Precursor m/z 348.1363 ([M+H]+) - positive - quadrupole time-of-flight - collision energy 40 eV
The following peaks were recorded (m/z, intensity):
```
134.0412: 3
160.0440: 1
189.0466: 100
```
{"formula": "C17H18FN3O4", "smiles": "O=C(O)CN(C(=O)c1ccn(-c2cccc(F)c2)n1)C1CCOCC1"}
